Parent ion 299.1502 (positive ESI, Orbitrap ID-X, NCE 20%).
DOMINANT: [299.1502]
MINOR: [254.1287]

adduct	[M+H]+
formula	C16H18N4O2
precursor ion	C16H19N4O2+
fragments	254.1287 C15H16N3O+
neutral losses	CH3NO (formamide (or NH3 + CO)) to 254.1287
smiles	NC(=O)C1(O)CCN(c2ccnc(-c3ccccc3)n2)CC1
